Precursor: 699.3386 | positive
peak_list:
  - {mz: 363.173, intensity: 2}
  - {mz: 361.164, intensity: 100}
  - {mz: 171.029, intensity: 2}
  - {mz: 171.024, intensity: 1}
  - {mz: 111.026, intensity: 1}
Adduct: [2M+Na]+
Formula: C19H22N4O2
Fragments: 361.164 C19H22N4NaO2+
Rdbe: 11
Groups: amide, lactam, benzene ring, pyrazole
Smiles: Cc1ccc(-n2nc(C(=O)N3CCNC(=O)CC3)c3c2CCC3)cc1
Instrument: Bruker timsTOF Pro 2
Collision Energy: 60 eV
Ccs: 250.2
